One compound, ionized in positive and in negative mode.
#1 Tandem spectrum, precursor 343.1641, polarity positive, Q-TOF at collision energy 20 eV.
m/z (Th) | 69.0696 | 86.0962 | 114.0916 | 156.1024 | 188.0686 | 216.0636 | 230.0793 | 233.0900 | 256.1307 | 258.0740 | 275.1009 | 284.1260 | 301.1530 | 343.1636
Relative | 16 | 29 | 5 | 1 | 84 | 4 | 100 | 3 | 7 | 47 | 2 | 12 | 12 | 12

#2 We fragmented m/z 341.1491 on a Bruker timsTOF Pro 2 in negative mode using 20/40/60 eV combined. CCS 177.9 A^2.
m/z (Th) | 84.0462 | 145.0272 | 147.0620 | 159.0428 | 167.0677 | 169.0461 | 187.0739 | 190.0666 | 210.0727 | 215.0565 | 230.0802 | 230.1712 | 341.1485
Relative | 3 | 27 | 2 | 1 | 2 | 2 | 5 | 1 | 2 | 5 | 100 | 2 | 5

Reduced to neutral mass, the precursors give 342.1568 from 343.1641 as [M+H]+, 342.1564 from 341.1491 as [M-H]-.
- Molecular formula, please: C17H21F3N2O2
- Which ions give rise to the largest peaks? from the [M+H]+ precursor, 258.0740 C12H11F3NO2+, 230.0793 C11H11F3NO+, 188.0686 C9H9F3N+, 86.0962 C5H12N+, 69.0696 C5H9+
- Proposed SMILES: C(C)(=O)NC(C)(C(=O)NC(C)C1CC1)c1cccc(C(F)(F)F)c1
